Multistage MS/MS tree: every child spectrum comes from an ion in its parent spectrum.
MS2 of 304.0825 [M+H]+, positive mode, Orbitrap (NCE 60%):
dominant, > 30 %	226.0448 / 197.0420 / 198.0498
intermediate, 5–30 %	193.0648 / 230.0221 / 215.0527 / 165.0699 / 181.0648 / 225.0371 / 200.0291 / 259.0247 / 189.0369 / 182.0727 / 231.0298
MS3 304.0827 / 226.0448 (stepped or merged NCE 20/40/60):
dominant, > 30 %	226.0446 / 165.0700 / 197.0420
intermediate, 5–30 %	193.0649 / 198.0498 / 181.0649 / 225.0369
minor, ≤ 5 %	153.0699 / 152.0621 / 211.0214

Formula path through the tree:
C16H18NOS2+, minus C2H8NS gives C14H10OS+
Give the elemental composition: C16H17NOS2. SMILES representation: Cc1sc(CN(C)C)c2c1C(=O)c1ccccc1CS2.
